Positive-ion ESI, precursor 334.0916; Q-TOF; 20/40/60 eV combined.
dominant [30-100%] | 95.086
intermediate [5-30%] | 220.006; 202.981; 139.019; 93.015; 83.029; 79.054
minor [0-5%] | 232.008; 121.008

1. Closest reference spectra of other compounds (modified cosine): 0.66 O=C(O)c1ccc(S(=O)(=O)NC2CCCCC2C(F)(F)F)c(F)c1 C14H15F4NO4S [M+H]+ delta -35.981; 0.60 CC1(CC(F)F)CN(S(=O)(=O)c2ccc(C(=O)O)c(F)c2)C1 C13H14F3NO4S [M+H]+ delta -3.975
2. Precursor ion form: [M+H]+
3. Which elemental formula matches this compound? C14H17F2NO4S
4. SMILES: c1(F)cc(C(=O)O)ccc1S(=O)(=O)NCC1CCCC(F)C1
